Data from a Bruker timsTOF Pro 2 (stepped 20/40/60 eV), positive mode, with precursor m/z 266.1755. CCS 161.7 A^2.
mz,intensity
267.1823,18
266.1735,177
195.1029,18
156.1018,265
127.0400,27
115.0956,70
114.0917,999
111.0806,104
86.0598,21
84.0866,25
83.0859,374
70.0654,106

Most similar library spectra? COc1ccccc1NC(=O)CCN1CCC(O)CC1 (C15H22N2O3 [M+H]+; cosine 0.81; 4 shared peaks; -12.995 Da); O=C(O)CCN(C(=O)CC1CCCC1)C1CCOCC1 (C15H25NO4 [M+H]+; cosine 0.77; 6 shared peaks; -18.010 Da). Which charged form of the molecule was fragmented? [M+H-H2O]+. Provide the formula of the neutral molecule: C15H25NO4. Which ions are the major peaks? 156.1018 C8H14NO2+; 114.0917 C6H12NO+; 83.0859 C6H11+. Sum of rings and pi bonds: 4. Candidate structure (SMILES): O=C(O)CCN(CC1CCCO1)C(=O)C1CCCCC1.
